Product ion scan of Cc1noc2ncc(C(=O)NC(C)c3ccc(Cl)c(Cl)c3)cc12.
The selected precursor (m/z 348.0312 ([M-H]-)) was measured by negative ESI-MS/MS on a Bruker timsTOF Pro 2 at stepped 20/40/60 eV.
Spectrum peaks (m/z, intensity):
89.0143 33
90.0222 20
91.0059 22
118.0177 383
133.0411 51
134.0120 69
135.0200 26
144.9621 78
146.0119 135
198.9595 29
213.9839 173
307.0051 159
317.9846 128
333.0060 20
348.0319 999
Collision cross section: 183.2
